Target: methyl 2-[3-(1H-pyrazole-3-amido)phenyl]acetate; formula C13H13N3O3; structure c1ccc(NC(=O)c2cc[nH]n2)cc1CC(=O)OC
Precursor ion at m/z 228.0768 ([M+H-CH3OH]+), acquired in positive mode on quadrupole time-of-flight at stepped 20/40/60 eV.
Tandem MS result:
pic 77.038 intensité 67 C6H5+
pic 95.025 intensité 63 C4H3N2O+
pic 101.039 intensité 49 C8H5+
pic 104.050 intensité 76 C7H6N+
pic 106.065 intensité 48 C7H8N+
pic 115.054 intensité 53
pic 118.065 intensité 125 C8H8N+
pic 127.055 intensité 119
pic 128.050 intensité 147
pic 143.073 intensité 86
pic 145.077 intensité 145
pic 155.061 intensité 177
pic 173.071 intensité 123
pic 199.073 intensité 74 C11H9N3O+
pic 200.082 intensité 1000 C11H10N3O+
pic 228.078 intensité 227 C12H10N3O2+
